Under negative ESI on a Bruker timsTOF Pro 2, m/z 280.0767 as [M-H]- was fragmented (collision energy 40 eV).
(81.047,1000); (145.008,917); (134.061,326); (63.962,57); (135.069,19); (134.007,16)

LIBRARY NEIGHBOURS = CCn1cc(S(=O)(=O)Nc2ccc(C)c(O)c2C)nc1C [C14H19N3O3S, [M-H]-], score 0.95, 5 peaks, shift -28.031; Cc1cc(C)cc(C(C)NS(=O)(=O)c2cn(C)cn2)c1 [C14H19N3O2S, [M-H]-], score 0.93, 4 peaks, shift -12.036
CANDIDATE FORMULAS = C10H9F2N7O (+1.1 ppm), C12H15N3O3S (+2.0 ppm), C13H8FN7 (+5.2 ppm), C9H14ClF2N5O (-5.4 ppm), C11H18Cl2FN3 (-7.8 ppm); 33 CHNOPSFCl formulas within 10 ppm
FORMULA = C12H15N3O3S
FRAGMENTS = 145.008 C4H5N2O2S-, 134.061 C8H8NO-, 81.047 C4H5N2-, 63.962 O2S-
GROUPS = phenol, aniline nitrogen, sulfonamide, benzene ring, imidazole
SMILES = Cc1ccc(NS(=O)(=O)c2cn(C)cn2)c(C)c1O
NAME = N-(3-hydroxy-2,4-dimethylphenyl)-1-methyl-1H-imidazole-4-sulfonamide
